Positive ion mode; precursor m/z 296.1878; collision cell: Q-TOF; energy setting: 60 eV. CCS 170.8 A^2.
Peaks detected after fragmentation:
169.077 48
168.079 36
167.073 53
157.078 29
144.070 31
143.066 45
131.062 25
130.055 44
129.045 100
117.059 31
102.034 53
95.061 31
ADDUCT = [M+H]+
NEUTRAL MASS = 295.1797
FRAGMENTS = 169.077 C11H9N2+, 167.073 C12H9N+, 157.078 C10H9N2+, 144.070 C9H8N2+, 129.045 C8H5N2+, 117.059 C8H7N+, 102.034 C7H4N+, 95.061 C5H7N2+
FORMULA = C17H21N5
RDBE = 10
SMILES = c1(C#N)ccccc1N1CCCC(NCc2n[nH]cc2C)C1
